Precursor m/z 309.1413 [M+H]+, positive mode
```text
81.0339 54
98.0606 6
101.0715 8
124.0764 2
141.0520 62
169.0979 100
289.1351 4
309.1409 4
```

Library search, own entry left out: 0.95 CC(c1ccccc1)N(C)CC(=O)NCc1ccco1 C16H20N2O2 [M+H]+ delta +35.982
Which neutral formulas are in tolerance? C9H18F2N8S (-1.0 ppm), C16H18F2N2O2 (+1.3 ppm), C13H22ClF5 (+3.3 ppm); 33 CHNOPSFCl formulas within 10 ppm
What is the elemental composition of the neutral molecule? C16H18F2N2O2
Product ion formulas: 289.1351 C16H18FN2O2+; 169.0979 C8H13N2O2+; 141.0520 C8H7F2+; 101.0715 C4H9N2O+; 98.0606 C5H8NO+; 81.0339 C5H5O+
Double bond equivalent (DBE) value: 8
Proper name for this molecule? 2-{[1-(3,4-difluorophenyl)ethyl](methyl)amino}-N-[(furan-2-yl)methyl]acetamide
Identify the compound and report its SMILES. CC(c1ccc(F)c(F)c1)N(C)CC(=O)NCc1ccco1
Instrument: Bruker timsTOF Pro 2
Collision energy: 20 eV
Collision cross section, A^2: 170.7
